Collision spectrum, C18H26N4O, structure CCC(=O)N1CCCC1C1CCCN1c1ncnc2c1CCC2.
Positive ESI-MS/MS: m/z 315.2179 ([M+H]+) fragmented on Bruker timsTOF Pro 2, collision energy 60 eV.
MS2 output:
<mz_values>70.065 79.054 80.049 92.050 94.065 96.081 107.060 119.061 120.068 121.077 124.113 136.087 148.088 160.088 161.094</mz_values>
<intensity_values>144 201 217 203 111 170 237 323 242 316 371 230 999 285 175</intensity_values>
<label>"C4H8N+" "C6H7+" "C5H6N+" "C6H6N+" "C6H8N+" "C6H10N+" "C6H7N2+" "C7H7N2+" "C7H8N2+" "C7H9N2+" "C8H14N+" "C7H10N3+" "C8H10N3+" "C9H10N3+" ""</label>
Ion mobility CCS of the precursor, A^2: 172.2
